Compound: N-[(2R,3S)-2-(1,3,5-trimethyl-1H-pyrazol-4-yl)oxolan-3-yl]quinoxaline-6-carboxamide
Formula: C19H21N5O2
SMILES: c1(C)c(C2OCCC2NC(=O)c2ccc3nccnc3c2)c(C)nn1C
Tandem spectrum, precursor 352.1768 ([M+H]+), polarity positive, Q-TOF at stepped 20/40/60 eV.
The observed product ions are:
tall, 30-100%	157.0407 [C9H5N2O+] 129.0454 [C8H5N2+] 242.0926 [C13H12N3O2+]
medium, 5-30%	352.1775 [C19H22N5O2+] 111.0922 [C6H11N2+] 102.0343 [C7H4N+] 178.1346 [C10H16N3+]
short, 0-5%	334.1668 [C19H20N5O+] 123.0923 [C7H11N2+]
CCS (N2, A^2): 187.2
